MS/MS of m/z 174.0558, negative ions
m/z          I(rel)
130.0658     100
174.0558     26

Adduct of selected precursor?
[M-H]-
What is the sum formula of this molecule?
C10H9NO2
Proposed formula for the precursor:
C10H8NO2-
Determine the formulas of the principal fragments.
130.0658 C9H8N-
What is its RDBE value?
7
Structure, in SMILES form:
Cc1cccc2cc(C(=O)O)[nH]c12
Which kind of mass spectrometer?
Orbitrap ID-X
Collision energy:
15% (normalized)
